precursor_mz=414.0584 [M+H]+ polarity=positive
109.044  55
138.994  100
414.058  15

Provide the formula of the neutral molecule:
C19H13ClFN5OS
Structure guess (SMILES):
O=C(CSc1ncnc2c1nnn2Cc1ccc(F)cc1)c1ccc(Cl)cc1
Instrument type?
Orbitrap ID-X
Which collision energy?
NCE 20
